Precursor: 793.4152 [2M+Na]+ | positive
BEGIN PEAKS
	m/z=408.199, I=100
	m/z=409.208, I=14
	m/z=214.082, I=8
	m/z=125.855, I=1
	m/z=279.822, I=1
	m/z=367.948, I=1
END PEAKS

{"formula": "C20H27N5O3", "precursor_ion": "C40H54N10NaO6+", "instrument": "Bruker timsTOF Pro 2", "collision_energy": "60 eV", "ccs": "284.2"}
